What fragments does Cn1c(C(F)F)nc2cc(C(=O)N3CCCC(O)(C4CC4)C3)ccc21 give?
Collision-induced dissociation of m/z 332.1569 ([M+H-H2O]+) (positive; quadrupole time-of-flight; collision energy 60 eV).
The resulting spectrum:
<5%	116.038, 154.046, 199.070
5-30%	104.050, 161.051 [C9H6FN2+]
>30%	130.053 [C8H6N2+], 181.057 [C9H7F2N2+], 209.059 [C12H7N3O+]
